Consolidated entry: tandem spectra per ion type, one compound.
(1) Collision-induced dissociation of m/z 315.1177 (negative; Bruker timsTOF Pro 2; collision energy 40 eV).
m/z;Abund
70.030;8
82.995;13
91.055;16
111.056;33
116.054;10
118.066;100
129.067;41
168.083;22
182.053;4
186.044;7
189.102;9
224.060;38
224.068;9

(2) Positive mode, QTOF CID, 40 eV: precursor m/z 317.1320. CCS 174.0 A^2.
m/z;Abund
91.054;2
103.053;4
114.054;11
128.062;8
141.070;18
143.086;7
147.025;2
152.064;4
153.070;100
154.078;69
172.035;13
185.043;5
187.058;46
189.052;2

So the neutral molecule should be 316.1250 from 315.1177 as [M-H]-; 316.1247 from 317.1320 as [M+H]+.
{"formula": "C17H20N2O2S", "fragments": "from the [M-H]- precursor, 129.067 C5H9N2O2-, 118.066 C8H8N-, 111.056 C5H7N2O-, 91.055 C7H7-, 82.995 C4H3S-", "smiles": "CC(=O)NCCC(=O)NC(Cc1ccccc1)c1cccs1"}
